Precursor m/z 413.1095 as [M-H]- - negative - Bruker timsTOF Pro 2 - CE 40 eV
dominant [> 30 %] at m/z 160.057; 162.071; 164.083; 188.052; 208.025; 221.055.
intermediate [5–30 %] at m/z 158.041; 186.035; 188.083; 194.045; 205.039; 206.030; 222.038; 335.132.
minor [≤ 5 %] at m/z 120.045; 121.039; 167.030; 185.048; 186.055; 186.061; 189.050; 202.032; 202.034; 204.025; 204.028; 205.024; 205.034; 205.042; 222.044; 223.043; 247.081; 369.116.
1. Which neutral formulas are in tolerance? C19H27Cl2F3S (+1.2 ppm), C20H19FN4O3S (+1.4 ppm), C18H21F3N4S2 (+1.9 ppm), C31H14N2 (+2.6 ppm); 221 CHNOPSFCl formulas within 10 ppm
2. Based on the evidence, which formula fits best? C20H19FN4O3S
3. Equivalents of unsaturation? 13
4. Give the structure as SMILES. Cc1sc(=O)n(CC(=O)Nc2cc(C(=O)N(C)C)ccn2)c1-c1ccc(F)cc1
